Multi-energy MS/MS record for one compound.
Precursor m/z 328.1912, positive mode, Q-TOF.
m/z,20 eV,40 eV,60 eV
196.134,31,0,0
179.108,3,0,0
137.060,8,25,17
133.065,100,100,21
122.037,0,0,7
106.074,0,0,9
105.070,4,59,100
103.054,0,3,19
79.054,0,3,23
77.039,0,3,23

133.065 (C9H9O+) dominates at low energy and 105.070 (C8H9+) at high energy.
Adduct	[M+H]+
Fragments	196.134 C11H18NO2+, 137.060 C8H9O2+, 133.065 C9H9O+, 105.070 C8H9+, 103.054 C8H7+, 79.054 C6H7+, 77.039 C6H5+
Formula	C20H25NO3
Smiles	COc1ccc(CCC(C)NC2CCOc3ccccc32)cc1O
